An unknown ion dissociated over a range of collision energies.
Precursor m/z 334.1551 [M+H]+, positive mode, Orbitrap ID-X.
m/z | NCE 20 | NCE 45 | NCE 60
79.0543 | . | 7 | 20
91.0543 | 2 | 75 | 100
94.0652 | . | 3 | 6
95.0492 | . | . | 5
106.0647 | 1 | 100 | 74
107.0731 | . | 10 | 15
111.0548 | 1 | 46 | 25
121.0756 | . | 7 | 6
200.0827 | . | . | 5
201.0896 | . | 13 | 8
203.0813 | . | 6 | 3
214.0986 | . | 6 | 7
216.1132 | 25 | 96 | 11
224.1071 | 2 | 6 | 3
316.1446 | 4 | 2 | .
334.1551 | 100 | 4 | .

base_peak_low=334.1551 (C20H20N3O2+); base_peak_high=91.0543 (C7H7+)
formula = C20H19N3O2
smiles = Cc1ccc(Oc2ccc(N(C)C(=O)Cc3ccccc3)cc2)nn1
